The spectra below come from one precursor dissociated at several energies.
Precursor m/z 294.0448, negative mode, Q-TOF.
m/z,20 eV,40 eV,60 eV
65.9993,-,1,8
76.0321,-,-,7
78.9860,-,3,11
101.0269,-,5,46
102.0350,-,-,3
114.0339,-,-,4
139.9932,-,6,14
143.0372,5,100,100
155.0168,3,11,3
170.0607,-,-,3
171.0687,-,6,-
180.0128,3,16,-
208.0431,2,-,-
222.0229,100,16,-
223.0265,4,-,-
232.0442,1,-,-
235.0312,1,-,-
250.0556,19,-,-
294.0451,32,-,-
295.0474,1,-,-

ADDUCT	[M-H]-
FORMULA	C13H13NO5S
SMILES	CS(=O)(=O)c1ccc(-c2cnc(CCC(=O)O)o2)cc1
